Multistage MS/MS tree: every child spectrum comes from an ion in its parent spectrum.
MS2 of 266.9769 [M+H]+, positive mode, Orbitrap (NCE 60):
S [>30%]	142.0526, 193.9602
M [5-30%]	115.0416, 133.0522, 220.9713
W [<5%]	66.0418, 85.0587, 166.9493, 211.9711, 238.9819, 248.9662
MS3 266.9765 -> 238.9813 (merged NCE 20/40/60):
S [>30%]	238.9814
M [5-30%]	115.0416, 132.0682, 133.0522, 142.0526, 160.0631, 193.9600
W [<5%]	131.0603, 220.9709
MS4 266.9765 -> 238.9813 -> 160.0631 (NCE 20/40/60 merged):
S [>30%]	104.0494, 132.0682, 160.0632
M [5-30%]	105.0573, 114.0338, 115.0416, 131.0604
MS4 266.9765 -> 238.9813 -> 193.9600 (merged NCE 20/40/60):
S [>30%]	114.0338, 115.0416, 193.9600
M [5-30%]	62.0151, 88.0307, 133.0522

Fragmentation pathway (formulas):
C10H8BrN2O2+ -(CO)-> C9H8BrN2O+ -(Br)-> C9H8N2O+
C10H8BrN2O2+ -(CO)-> C9H8BrN2O+ -(CH3NO)-> C8H5BrN+
Elemental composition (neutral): C10H7BrN2O2. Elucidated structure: O=C(O)c1cccc(-n2cc(Br)cn2)c1.
